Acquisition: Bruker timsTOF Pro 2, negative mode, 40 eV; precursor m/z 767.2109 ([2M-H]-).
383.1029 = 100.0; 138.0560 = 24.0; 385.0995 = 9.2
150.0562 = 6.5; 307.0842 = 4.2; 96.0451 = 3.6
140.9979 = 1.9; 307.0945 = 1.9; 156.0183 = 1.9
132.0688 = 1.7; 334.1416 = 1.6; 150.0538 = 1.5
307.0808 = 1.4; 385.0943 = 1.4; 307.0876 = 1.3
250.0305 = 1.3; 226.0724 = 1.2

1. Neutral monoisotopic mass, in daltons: 384.1088
2. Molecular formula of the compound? C17H21ClN2O6
3. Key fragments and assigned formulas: 150.0562 C8H8NO2-; 138.0560 C7H8NO2-; 96.0451 C5H6NO-
4. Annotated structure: COCC(C)(NC(=O)C1CC(=O)N(c2cc(Cl)ccc2OC)C1)C(=O)O
